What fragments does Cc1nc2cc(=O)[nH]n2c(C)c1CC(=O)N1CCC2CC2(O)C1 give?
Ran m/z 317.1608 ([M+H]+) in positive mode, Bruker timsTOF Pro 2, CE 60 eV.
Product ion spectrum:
{"masses": [77.039, 80.049, 92.050, 94.065, 104.050, 107.060, 119.072, 121.076, 122.084, 124.051, 131.060, 135.080, 148.087, 149.071, 149.095, 161.071, 163.074, 176.082, 178.096, 204.077], "heights": [9, 5, 10, 23, 5, 9, 4, 35, 21, 4, 6, 5, 32, 5, 24, 4, 9, 100, 8, 7], "annotation": ["C6H5+", "C5H6N+", "C6H6N+", "C6H8N+", "C7H6N+", "", "", "", "", "", "", "", "C8H10N3+", "", "", "C9H9N2O+", "", "C9H10N3O+", "", "C10H10N3O2+"]}
Ion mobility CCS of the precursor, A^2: 176.4
